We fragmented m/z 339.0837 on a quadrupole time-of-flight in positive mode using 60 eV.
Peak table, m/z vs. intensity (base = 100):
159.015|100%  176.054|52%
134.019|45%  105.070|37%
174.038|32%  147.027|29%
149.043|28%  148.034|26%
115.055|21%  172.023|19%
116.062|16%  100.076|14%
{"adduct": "[M+H]+", "formula": "C15H18N2O3S2", "smiles": "CC(=O)NCCCS(=O)(=O)c1nc(-c2ccc(C)cc2)cs1", "name": "N-(3-{[4-(4-methylphenyl)-1,3-thiazol-2-yl]sulfonyl}propyl)acetamide"}
